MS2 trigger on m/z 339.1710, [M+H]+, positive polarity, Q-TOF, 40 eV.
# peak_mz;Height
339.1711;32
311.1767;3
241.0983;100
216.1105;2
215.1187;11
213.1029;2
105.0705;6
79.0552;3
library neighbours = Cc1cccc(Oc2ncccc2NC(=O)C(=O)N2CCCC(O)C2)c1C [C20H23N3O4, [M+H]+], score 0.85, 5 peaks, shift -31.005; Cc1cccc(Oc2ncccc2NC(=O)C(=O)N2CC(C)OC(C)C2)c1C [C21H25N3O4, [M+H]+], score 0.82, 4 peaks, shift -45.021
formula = C20H22N2O3
groups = amide; benzene ring; pyridine
smiles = Cc1cccc(Oc2ccc(NC(=O)C3CC4CCC3O4)cn2)c1C
